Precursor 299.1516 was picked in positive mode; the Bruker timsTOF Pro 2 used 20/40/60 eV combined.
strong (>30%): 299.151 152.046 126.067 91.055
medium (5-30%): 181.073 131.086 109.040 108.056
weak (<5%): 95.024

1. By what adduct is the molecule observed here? [M+H]+
2. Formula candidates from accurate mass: C10H24Cl2N6 (+1.3 ppm), C16H18N4O2 (+4.5 ppm), C11H24FN2O4P (-4.9 ppm), C13H22ClF3N2 (+6.6 ppm), C14H28Cl2O2 (-7.8 ppm); 29 CHNOPSFCl formulas within 10 ppm
3. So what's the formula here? C16H18N4O2
4. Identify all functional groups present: methoxy; urea; benzene ring; pyrimidine
5. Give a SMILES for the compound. COc1nccc(NC(=O)N2CC(C)C2c2ccccc2)n1
